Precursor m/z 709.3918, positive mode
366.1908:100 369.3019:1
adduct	[2M+Na]+
formula	C18H25N5O2
instrument	Bruker timsTOF Pro 2
collision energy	20 eV
ccs	289.0
